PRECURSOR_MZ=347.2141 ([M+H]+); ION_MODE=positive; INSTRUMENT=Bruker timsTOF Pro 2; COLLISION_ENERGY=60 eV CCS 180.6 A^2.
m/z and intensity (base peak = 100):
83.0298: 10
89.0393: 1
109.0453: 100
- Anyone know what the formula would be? C20H27FN2O2
- Canonical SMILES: C=C(C)C1OCCC1C(=O)N1CCCN(Cc2ccc(F)cc2)CC1
